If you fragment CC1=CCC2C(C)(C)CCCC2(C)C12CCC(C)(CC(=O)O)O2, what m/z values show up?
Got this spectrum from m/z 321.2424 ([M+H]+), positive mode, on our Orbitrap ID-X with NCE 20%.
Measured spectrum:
321.2428;19 = C20H33O3+|303.2326;89 = C20H31O2+|243.2112;20 = C18H27+|203.1798;11 = C15H23+|189.1641;14 = C14H21+|183.1020;15 = C10H15O3+|163.1483;100 = C12H19+|157.0861;41 = C8H13O3+|149.1327;19 = C11H17+|139.0756;11 = C8H11O2+|113.0961;12 = C7H13O+|95.0856;10 = C7H11+
